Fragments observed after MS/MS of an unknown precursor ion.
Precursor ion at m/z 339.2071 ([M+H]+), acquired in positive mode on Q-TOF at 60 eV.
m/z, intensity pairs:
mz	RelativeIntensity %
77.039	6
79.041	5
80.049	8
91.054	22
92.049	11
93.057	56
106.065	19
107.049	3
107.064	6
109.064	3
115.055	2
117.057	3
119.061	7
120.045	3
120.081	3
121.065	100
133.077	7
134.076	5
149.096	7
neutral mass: 338.1994
precursor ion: C21H27N2O2+
fragments: 121.065 C8H9O+; 93.057 C6H7N+; 92.049 C6H6N+; 91.054 C7H7+; 80.049 C5H6N+
diagnostic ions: 91.054 = benzyl/tropylium, 77.039 = phenyl
formula: C21H26N2O2
rdbe: 10
groups: amide; methoxy; benzene ring; pyridine
smiles: CCC(CC(=O)N(Cc1ccncc1)C1CC1)c1ccc(OC)cc1
name: N-cyclopropyl-3-(4-methoxyphenyl)-N-[(pyridin-4-yl)methyl]pentanamide
